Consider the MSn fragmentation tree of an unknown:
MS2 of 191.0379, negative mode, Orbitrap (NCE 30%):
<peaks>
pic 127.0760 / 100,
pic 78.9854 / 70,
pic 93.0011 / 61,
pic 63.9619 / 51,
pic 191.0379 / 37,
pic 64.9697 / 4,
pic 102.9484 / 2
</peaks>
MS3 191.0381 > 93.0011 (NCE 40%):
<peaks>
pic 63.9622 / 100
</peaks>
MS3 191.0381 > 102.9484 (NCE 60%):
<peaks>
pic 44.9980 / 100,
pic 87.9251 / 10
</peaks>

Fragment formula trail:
C7H11O4S- -(C5H6O2)-> C2H5O2S-
1. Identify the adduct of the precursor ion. [M-H]-
2. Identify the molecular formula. C7H12O4S
3. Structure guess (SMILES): CC1CC(C(=O)O)CCS1(=O)=O
